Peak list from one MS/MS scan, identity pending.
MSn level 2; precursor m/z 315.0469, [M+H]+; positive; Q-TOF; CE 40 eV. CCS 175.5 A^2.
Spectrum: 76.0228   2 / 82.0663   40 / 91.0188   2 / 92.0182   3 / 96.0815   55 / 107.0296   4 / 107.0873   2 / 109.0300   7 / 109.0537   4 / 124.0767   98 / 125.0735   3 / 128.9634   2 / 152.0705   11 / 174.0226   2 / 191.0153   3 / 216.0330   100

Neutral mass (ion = [M+H]+): 315.0469 - 1.0073 = 314.0396 Da.
Candidate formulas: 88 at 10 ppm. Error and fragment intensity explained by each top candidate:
C12H14N2O4S2 +0.4 ppm, 99%
C8H10F3N4O4P +1.4 ppm, 100%
C9H12F2N2O6S +3.9 ppm, 100%
C12H14N2O4S2 and C8H10F3N4O4P tie on the fragments. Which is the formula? C12H14N2O4S2 (+0.4 ppm, RDBE 7).
Main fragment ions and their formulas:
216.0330 C8H10NO4S+, loss of C4H5NS
109.0300 C6H5O2+, loss of C6H10N2O2S2
82.0663 C5H8N+, loss of C7H7NO4S2
Cleavage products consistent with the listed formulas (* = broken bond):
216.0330 *C(=O)c1cc(S(=O)(=O)N(C)C)oc1C
109.0300 *C(=O)c1cc(*)oc1C
Structure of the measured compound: 5-(dimethylsulfamoyl)-2-methyl-N-(thiophen-3-yl)furan-3-carboxamide, C12H14N2O4S2, s1ccc(NC(=O)c2cc(S(=O)(=O)N(C)C)oc2C)c1.
